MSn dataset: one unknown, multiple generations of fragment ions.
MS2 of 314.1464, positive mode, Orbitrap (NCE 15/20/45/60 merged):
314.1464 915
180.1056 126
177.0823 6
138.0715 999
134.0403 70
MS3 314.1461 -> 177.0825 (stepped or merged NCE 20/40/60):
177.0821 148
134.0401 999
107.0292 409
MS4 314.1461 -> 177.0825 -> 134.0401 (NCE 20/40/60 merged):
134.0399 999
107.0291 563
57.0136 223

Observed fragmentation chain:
C18H18F2N3+ -(C8H8FN)-> C10H10FN2+ -(C2H5N)-> C8H5FN+
Which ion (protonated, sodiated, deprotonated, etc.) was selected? [M+H]+. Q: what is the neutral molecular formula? C18H17F2N3. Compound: 3-fluoro-4-{[4-(2-fluorophenyl)piperazin-1-yl]methyl}benzonitrile. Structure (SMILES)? Fc1ccccc1N1CCN(Cc2ccc(C#N)cc2F)CC1.
